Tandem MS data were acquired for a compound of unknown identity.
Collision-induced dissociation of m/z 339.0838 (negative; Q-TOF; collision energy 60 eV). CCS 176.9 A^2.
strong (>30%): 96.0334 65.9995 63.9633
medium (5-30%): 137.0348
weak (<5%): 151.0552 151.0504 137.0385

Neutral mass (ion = [M-H]-): 339.0838 + 1.0073 = 340.0911 Da.
Of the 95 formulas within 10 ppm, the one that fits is C15H17FN2O4S (+5.2 ppm, RDBE 8).
My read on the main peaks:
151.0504 C7H7N2O2-, loss of C8H9FO2S
137.0348 C6H5N2O2-, loss of C9H11FO2S
96.0334 C4H4N2O-, loss of C11H12FO3S
63.9633 O2S-, loss of C15H16FN2O2
Structural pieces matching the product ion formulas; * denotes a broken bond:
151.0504 *C(C)C(=O)Nc1cc(C)no1
96.0334 *Nc1cc(C)no1
The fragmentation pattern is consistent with Cc1cc(NC(=O)C(C)S(=O)(=O)C(C)c2ccc(F)cc2)on1, formula C15H17FN2O4S.
